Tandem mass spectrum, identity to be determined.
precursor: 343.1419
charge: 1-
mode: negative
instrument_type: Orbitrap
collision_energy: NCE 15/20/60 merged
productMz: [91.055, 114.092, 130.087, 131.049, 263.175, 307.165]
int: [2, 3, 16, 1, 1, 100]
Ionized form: [M+Cl]-. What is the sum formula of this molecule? C16H24N2O4. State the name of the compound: Bestatin. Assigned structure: CC(C)CC(NC(=O)C(O)C(N)Cc1ccccc1)C(=O)O.
